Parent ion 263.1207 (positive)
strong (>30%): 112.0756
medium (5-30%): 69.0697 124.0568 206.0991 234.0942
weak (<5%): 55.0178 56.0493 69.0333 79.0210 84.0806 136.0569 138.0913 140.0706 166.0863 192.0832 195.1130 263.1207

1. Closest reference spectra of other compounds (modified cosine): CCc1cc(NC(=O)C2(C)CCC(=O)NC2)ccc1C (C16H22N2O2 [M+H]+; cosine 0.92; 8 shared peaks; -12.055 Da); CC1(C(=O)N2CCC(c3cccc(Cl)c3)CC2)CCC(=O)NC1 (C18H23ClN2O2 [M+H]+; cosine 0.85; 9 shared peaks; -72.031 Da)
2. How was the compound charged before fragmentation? [M+H]+
3. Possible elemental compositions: C13H20ClFO2 (-0.6 ppm), C11H16F2N2O3 (+2.0 ppm), C9H18F4N2S (+2.8 ppm), C16H19ClO (+3.7 ppm), C15H19O2P (+4.4 ppm); 9 CHNOPSFCl formulas within 5 ppm
4. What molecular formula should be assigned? C11H16F2N2O3
5. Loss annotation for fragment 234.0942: CH3N
6. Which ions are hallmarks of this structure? 84.0806 = tetrahydropyridinium (piperidine type)
7. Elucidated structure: FC(F)OC1CN(C(=O)C2(C)CCC(=O)NC2)C1
8. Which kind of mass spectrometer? Orbitrap ID-X
9. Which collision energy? NCE 30
